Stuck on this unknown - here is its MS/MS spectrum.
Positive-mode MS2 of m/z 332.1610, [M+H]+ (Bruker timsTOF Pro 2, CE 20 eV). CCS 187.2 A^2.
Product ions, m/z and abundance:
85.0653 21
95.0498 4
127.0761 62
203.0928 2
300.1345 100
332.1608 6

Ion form [M+H]+; neutral M computed as 332.1610 - 1.0073 = 331.1537.
Filtering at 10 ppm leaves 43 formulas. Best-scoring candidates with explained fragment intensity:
C17H21N3O4 +1.6 ppm, 100%
C14H22FN3O5 -1.9 ppm, 100%
C15H26NO5P -3.4 ppm, 100%
C12H21F4N3O3 +5.5 ppm, 100%
Result: C17H21N3O4 (+1.6 ppm, RDBE 9). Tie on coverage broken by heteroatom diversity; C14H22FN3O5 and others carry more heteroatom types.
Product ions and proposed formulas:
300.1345 C16H18N3O3+, loss of methanol (CH4O)
127.0761 C7H11O2+, loss of C10H11N3O2
95.0498 C6H7O+, loss of C11H15N3O3
85.0653 C5H9O+, loss of C12H13N3O3
Fragment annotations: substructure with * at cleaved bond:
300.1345 *CCC1(C(=O)Nc2ccc(OCc3noc(C)n3)cc2)CC1
127.0761 *C(=O)C1(CCOC)CC1
95.0498 *CCC1(C(*)=O)CC1
85.0653 *OCCC1(*)CC1
Name: 1-(2-methoxyethyl)-N-{4-[(5-methyl-1,2,4-oxadiazol-3-yl)methoxy]phenyl}cyclopropane-1-carboxamide; Formula: C17H21N3O4; SMILES: COCCC1(C(=O)Nc2ccc(OCc3noc(C)n3)cc2)CC1
Positional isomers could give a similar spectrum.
